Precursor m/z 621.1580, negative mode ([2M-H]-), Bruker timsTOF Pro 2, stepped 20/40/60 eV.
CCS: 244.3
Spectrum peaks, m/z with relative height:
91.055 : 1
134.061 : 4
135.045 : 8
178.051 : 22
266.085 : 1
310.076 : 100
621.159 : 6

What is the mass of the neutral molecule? 311.0827
Identify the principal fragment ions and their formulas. 310.076 C14H16NO5S-; 178.051 C9H8NO3-; 135.045 C8H7O2-
Which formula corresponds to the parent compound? C14H17NO5S
Report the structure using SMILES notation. O=C(Cc1cccc(C(=O)O)c1)NC1CCCS(=O)(=O)C1
